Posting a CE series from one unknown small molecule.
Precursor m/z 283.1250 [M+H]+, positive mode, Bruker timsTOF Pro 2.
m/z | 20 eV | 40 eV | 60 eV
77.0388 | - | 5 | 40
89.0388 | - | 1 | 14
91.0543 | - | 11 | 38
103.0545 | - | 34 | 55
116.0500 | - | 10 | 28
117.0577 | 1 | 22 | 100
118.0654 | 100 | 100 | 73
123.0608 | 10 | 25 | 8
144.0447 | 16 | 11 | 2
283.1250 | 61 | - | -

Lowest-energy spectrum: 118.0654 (C8H8N+) on top. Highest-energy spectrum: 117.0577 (C8H7N+) on top.
Fragments	144.0447 C9H6NO+, 123.0608 C8H8F+, 118.0654 C8H8N+, 117.0577 C8H7N+, 116.0500 C8H6N+, 103.0545 C8H7+, 91.0543 C7H7+, 89.0388 C7H5+
Formula	C17H15FN2O
Smiles	O=C(NCCc1ccc(F)cc1)c1cc2ccccn2c1
